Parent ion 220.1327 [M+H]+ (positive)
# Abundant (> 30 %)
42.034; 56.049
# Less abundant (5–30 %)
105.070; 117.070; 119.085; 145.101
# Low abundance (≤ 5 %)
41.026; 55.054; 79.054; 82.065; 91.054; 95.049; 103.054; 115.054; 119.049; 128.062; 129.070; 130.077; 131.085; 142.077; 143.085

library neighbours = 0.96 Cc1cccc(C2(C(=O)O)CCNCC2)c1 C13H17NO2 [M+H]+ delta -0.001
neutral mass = 219.1259
candidate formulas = C8H18ClN5 (+1.6 ppm), C13H17NO2 (-2.3 ppm), C6H14FN7O (+4.7 ppm)
formula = C13H17NO2
rdbe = 6
smiles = Cc1ccc(C2(C(=O)O)CCNCC2)cc1
instrument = Orbitrap ID-X
collision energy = 60% (normalized)
